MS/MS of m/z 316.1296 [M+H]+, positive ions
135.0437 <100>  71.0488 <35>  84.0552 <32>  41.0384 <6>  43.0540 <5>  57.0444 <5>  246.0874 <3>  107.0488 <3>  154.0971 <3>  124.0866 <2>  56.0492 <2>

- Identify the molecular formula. C16H17N3O4
- Major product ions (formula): 135.0437 C8H7O2+, 84.0552 C3H6N3+, 71.0488 C4H7O+
- Notable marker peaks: 135.0437 = methylenedioxybenzyl or methoxybenzoyl; 107.0488 = hydroxybenzyl
- Predicted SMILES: O=C(Cc1ccc2c(c1)OCO2)Nc1cnn(C2CCOC2)c1
- Which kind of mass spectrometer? Orbitrap ID-X
- Energy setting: NCE 60%
